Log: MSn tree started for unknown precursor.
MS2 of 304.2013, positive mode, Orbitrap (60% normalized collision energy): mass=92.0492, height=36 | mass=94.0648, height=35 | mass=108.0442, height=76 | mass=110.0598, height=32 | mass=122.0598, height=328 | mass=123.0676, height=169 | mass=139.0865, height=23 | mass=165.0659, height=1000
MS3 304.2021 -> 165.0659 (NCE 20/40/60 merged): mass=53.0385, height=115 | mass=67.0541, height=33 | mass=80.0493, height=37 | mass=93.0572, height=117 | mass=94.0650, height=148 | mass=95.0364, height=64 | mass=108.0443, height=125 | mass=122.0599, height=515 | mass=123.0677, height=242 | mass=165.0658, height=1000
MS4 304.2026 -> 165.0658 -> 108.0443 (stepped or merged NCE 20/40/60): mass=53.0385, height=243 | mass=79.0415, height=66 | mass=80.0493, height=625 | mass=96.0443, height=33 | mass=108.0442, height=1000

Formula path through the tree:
C17H26N3O2+ -(C9H17N)-> C8H9N2O2+ -(C2H3NO)-> C6H6NO+
Question: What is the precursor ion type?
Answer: [M+H]+
Question: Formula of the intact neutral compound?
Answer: C17H25N3O2
Question: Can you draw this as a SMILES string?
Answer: COc1ccncc1CNC(=O)NC1CC1C1CCCCC1
